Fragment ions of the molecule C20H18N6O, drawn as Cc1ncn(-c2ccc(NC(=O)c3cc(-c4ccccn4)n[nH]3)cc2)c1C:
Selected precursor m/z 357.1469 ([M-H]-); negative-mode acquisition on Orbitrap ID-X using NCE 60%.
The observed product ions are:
M/Z	relative abundance
40.0188	13
41.9981	33
65.0140	7
103.0298	13
116.0503	6
144.0565	100
171.0800	8
186.1036	6
195.0802	17
197.0594	3
210.1039	27
212.0831	2
